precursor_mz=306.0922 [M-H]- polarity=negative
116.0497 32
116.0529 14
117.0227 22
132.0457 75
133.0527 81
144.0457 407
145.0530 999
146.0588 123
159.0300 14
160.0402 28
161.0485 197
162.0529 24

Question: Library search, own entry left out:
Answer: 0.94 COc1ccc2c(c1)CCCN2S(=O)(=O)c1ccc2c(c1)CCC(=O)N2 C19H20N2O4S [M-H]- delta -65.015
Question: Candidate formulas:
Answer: C14H17N3O3S (+1.3 ppm), C13H19ClFNO4 (+2.6 ppm), C11H21ClF3NOS (+3.4 ppm), C12H14FN7S (-6.7 ppm); 46 CHNOPSFCl formulas within 10 ppm
Question: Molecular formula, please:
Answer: C14H17N3O3S
Question: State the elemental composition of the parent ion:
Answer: C14H16N3O3S-
Question: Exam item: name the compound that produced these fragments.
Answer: N-(cyanomethyl)-2-oxo-N-(propan-2-yl)-1,2,3,4-tetrahydroquinoline-6-sulfonamide
Question: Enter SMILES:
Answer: CC(C)N(CC#N)S(=O)(=O)c1ccc2c(c1)CCC(=O)N2
Question: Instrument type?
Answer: Bruker timsTOF Pro 2
Question: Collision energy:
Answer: 60 eV
Question: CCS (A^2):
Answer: 171.0
